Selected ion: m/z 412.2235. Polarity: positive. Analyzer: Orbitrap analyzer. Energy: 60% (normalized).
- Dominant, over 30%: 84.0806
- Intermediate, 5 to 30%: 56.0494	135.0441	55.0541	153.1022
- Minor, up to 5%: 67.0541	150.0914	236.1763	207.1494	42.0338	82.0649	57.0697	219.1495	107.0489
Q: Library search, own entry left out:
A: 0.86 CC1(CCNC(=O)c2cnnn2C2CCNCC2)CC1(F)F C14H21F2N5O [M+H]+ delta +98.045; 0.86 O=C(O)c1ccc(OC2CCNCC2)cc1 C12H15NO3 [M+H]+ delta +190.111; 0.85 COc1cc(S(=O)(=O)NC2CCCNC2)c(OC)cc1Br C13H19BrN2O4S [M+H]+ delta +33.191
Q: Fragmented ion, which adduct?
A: [M+H]+
Q: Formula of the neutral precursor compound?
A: C23H29N3O4
Q: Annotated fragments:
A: 153.1022 C8H13N2O+; 135.0441 C8H7O2+; 84.0806 C5H10N+; 67.0541 C5H7+; 56.0494 C3H6N+; 55.0541 C4H7+
Q: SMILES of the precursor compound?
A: CC(C)(C)c1ccc(OCC2CCN(C(=O)CC3COc4ccccc4O3)C2)nn1
